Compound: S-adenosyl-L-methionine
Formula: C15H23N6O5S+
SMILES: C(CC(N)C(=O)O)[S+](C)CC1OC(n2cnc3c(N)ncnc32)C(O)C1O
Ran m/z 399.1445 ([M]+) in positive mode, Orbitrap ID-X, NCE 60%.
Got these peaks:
- Minor (<5%): 75.0259 [C3H7S+], 84.0439 [C4H6NO+]
- Moderate (5-30%): 61.0103 [C2H5S+], 69.0331 [C4H5O+], 74.0233 [C2H4NO2+], 74.0596 [C3H8NO+], 102.0545 [C4H8NO2+]
- Major (>30%): 56.0492 [C3H6N+], 97.0280 [C5H5O2+], 136.0613 [C5H6N5+]
